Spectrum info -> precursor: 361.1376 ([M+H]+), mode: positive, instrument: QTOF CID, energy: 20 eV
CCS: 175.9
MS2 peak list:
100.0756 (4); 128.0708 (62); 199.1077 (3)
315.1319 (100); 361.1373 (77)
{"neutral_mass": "360.1297", "precursor_ion": "C16H20F3N2O4+", "fragments": "315.1319 C15H18F3N2O2+; 128.0708 C6H10NO2+; 100.0756 C5H10NO+", "formula": "C16H19F3N2O4", "rdbe": "7", "groups": "carboxylic acid, amide, tertiary amine, benzene ring, pyrrolidine, trifluoromethyl", "smiles": "O=C(CN1CCCC1C(=O)O)NCCOc1ccc(C(F)(F)F)cc1"}
